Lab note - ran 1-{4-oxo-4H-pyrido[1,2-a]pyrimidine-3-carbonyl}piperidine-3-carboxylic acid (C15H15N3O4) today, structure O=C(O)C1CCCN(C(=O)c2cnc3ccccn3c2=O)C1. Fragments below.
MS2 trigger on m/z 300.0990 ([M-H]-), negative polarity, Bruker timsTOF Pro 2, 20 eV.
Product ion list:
m/e|rel. int.|assignment
93.0447|13|
117.0459|35|C7H5N2-
145.0421|15|C8H5N2O-
158.0735|64|C9H8N3-
162.0497|13|
212.1185|51|C13H14N3-
256.1100|100|C14H14N3O2-
300.0981|94|C15H14N3O4-
